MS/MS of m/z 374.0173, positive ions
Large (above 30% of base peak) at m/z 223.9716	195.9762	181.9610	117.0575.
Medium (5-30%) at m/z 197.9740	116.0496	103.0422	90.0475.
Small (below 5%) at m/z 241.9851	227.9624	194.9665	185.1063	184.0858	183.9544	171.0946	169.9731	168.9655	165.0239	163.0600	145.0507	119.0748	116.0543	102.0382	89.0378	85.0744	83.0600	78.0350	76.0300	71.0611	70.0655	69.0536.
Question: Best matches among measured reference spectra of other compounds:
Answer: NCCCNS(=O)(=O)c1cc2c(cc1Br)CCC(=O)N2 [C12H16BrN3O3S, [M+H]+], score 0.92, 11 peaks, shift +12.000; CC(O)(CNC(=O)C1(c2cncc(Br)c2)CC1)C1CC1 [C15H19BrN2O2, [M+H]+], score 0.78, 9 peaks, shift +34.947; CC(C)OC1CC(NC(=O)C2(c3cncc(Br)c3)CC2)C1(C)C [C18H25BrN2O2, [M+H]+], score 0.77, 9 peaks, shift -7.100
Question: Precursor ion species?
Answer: [M+H]+
Question: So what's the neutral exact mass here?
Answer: 373.0096
Question: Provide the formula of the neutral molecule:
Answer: C13H16BrN3O3S
Question: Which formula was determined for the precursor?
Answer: C13H17BrN3O3S+
Question: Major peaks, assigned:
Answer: 223.9716 C9H7BrNO+, 195.9762 C8H7BrN+, 181.9610 C7H5BrN+, 168.9655 C7H6Br+, 117.0575 C8H7N+, 116.0496 C8H6N+
Question: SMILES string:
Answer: NC1CCN(S(=O)(=O)c2cc3c(cc2Br)CCC(=O)N3)C1
Question: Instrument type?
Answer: Bruker timsTOF Pro 2
Question: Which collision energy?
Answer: 60 eV
Question: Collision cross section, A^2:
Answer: 182.0
